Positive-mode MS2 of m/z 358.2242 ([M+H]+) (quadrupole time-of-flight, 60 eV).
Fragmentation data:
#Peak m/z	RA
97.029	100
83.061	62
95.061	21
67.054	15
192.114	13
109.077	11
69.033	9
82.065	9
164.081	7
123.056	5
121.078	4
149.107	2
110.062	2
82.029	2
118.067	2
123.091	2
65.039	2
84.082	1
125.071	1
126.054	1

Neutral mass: 357.2165. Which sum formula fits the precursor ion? C19H28N5O2+. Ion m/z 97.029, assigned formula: C5H5O2+. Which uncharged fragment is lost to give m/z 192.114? C9H14N2O. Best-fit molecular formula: C19H27N5O2. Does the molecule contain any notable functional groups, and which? amide; piperidine; pyrazole. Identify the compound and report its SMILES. Cc1ccn(C2CCN(C(=O)C3CCOC3c3cnn(C)c3C)CC2)n1.
